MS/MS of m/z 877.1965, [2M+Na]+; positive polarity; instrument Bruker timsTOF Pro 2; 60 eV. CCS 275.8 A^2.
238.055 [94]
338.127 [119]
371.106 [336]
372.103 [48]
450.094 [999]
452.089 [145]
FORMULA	C21H21N3O3S2
SMILES	CN(c1ccccc1C(=O)Nc1nc(-c2ccc3c(c2)CCC3)cs1)S(C)(=O)=O
